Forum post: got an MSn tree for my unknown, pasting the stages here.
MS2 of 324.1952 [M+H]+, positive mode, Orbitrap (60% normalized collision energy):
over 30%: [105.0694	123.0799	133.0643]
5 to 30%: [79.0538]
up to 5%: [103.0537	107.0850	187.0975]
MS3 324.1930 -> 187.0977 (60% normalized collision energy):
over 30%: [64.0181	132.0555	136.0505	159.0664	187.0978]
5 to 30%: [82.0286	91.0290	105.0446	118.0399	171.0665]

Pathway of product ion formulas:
C21H26NO2+ -(C9H13O)-> C12H13NO+
Give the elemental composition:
C21H25NO2
Canonical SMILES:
Cc1cc(C)cc(C(=O)NCC2(c3ccccc3)CCOCC2)c1
